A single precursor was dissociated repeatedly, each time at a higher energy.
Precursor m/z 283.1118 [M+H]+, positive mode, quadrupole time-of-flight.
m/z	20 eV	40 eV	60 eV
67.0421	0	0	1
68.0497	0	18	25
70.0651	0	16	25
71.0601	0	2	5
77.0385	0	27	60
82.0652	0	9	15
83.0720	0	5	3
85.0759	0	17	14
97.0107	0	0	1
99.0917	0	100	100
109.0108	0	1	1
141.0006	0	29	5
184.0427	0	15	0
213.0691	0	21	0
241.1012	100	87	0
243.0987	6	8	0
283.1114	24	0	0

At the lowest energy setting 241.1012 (C11H17N2O2S+) is the base peak; at the highest, 99.0917 (C5H11N2+) is.
1. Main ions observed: 241.1012 C11H17N2O2S+; 213.0691 C9H13N2O2S+; 184.0427 C8H10NO2S+; 141.0006 C6H5O2S+; 99.0917 C5H11N2+; 85.0759 C4H9N2+; 82.0652 C5H8N+; 77.0385 C6H5+
2. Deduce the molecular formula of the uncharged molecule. C13H18N2O3S
3. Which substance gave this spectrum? 1-[4-(benzenesulfonyl)-1,4-diazepan-1-yl]ethan-1-one
4. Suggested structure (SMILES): CC(=O)N1CCCN(S(=O)(=O)c2ccccc2)CC1
